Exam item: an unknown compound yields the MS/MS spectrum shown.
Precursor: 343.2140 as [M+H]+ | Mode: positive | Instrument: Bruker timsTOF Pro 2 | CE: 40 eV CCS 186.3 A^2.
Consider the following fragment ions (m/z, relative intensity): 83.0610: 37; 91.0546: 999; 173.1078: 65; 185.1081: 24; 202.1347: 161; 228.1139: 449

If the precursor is [M+H]+, then M = 343.2140 - 1.0073 = 342.2067 Da.
Of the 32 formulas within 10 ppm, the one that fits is C19H26N4O2 (+3.4 ppm, RDBE 9).
Fragment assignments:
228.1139 C13H14N3O+, loss of C6H13NO
202.1347 C12H16N3+, loss of C7H11NO2
173.1078 C11H13N2+, loss of C8H14N2O2
91.0546 C7H7+, loss of C12H20N4O2; benzyl/tropylium
83.0610 C4H7N2+, loss of C15H20N2O2
Fragment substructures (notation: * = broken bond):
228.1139 *C(=O)NCCc1nccn1Cc1ccccc1
202.1347 *NCCc1nccn1Cc1ccccc1
173.1078 *Cc1nccn1Cc1ccccc1
91.0546 *Cc1ccccc1
Assigned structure N(C(=O)NCCc1nccn1Cc1ccccc1)C1(CO)CCCC1; molecular formula C19H26N4O2.
